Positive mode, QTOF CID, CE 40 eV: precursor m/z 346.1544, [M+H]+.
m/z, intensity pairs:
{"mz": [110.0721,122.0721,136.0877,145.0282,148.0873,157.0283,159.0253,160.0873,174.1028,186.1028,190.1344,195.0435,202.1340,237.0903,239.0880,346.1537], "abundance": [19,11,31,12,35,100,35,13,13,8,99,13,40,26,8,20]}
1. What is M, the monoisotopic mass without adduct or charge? 345.1469
2. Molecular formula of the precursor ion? C16H21ClN7+
3. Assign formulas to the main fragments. 202.1340 C12H16N3+; 190.1344 C11H16N3+; 157.0283 C5H6ClN4+; 148.0873 C8H10N3+; 136.0877 C7H10N3+
4. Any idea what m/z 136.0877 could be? C7H10N3+
5. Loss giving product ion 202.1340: C4H5ClN4
6. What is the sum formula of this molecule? C16H20ClN7
7. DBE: 10
8. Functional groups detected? aniline nitrogen, pyrrolidine, pyrimidine, aryl chloride
9. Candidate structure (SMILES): Nc1ncnc(N2CC(c3nc(C4CC4)n[nH]3)C(C3CC3)C2)c1Cl
10. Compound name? 5-chloro-6-[(3R,4R)-3-cyclopropyl-4-(3-cyclopropyl-1H-1,2,4-triazol-5-yl)pyrrolidin-1-yl]pyrimidin-4-amine
